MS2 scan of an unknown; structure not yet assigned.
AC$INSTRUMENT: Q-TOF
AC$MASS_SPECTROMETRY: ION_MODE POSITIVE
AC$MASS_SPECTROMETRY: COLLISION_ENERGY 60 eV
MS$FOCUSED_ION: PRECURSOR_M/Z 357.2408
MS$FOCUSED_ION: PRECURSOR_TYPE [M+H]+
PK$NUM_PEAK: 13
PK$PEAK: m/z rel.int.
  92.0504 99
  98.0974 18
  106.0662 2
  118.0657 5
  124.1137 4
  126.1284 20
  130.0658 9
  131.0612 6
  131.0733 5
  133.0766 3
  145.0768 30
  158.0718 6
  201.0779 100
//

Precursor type [M+H]+; M(neutral) = 357.2408 - 1.0073 = 356.2335 Da.
Of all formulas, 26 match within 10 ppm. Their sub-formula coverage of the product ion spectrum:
C16H29FN6O2 -0.2 ppm, 50%
C19H28N6O +3.0 ppm, 99%
C19H36N2S2 +4.3 ppm, 78%
C18H32N2O5 +6.7 ppm, 78%
C19H28N6O explains m/z 158.0718 as C9H8N3+, a fragment for which C19H36N2S2 has no subformula.
Result: C19H28N6O explains the most MS/MS signal at +3.0 ppm, RDBE 9.
Sub-formulas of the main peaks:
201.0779 C10H9N4O+, loss of C9H20N2
158.0718 C9H8N3+, loss of C10H21N3O
126.1284 C8H16N+, loss of C11H13N5O
124.1137 C8H14N+, loss of C11H15N5O
98.0974 C6H12N+, loss of C13H17N5O
92.0504 C6H6N+, loss of C13H23N5O
Possible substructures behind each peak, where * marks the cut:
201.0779 *C(=O)Nc1ccnn1-c1cc(C)ccn1
158.0718 *c1ccnn1-c1cc(C)ccn1
126.1284 *CCC1CCCCN1C
124.1137 *CCC1CCCCN1C
The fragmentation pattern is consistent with Cc1ccnc(-n2nccc2NC(=O)N(C)CCC2CCCCN2C)c1, formula C19H28N6O.
Similar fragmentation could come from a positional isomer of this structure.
